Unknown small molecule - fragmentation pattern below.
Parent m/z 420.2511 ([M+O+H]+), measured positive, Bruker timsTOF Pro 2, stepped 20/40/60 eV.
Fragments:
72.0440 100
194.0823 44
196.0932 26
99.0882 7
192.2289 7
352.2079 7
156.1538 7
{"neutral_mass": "403.2471", "formula": "C22H33N3O4", "rdbe": "8", "smiles": "COc1ccc2c(c1)N(CC(=O)NCC1(N3CCOCC3)CCCCC1)CCO2"}
